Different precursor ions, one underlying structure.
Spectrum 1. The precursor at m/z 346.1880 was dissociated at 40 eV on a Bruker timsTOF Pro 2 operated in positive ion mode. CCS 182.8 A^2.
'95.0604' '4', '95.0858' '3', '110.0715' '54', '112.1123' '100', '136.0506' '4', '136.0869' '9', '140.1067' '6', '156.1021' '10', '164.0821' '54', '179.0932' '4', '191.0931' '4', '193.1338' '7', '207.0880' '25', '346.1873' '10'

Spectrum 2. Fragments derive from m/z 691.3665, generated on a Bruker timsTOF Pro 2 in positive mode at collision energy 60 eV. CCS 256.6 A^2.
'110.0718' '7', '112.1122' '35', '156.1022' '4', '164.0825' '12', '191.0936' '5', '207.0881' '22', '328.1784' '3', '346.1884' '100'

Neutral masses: 345.1807 from 346.1880 as [M+H]+, 345.1796 from 691.3665 as [2M+H]+.
1. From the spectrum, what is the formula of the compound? C17H23N5O3
2. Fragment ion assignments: from the [M+H]+ precursor, 207.0880 C9H11N4O2+; 164.0821 C8H10N3O+; 156.1021 C8H14NO2+; 112.1123 C7H14N+; 110.0715 C5H8N3+
3. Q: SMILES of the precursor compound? C1CN(c2cnn(C)c2)C(=O)C1N1C(=O)N2CCCC2(CCC)C1=O
